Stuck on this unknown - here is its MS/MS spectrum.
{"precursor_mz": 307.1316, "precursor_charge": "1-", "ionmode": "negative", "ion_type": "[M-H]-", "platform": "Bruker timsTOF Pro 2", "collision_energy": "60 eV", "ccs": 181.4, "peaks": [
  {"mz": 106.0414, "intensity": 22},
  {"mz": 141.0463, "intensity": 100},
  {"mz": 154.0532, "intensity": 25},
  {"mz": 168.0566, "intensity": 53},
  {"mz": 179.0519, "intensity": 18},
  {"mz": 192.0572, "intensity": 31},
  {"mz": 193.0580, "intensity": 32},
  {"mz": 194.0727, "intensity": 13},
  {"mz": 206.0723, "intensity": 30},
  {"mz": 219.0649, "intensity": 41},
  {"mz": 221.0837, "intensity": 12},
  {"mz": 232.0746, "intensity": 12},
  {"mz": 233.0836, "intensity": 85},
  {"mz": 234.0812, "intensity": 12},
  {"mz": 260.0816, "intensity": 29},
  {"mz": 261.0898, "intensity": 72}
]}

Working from [M-H]-: M = 307.1316 + 1.0073 = 308.1389 Da.
Candidates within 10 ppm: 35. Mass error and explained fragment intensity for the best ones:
C8H18ClFN10 +0.1 ppm, 85%
C16H16N6O +1.0 ppm, 95%
C12H21FN2O6 +1.7 ppm, 71%
C13H17FN6O2 -2.7 ppm, 85%
C15H20N2O5 +5.4 ppm, 77%
The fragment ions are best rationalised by C16H16N6O (delta +1.0 ppm, RDBE 12).
My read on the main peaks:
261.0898 C14H9N6-, loss of C2H6O
141.0463 C9H5N2-, loss of C7H10N4O
Output: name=2-[5-({5-methyl-[1,2,4]triazolo[1,5-a]pyrimidin-7-yl}amino)-1H-indol-1-yl]ethan-1-ol; formula=C16H16N6O; smiles=c1cn(CCO)c2ccc(Nc3cc(C)nc4ncnn34)cc12
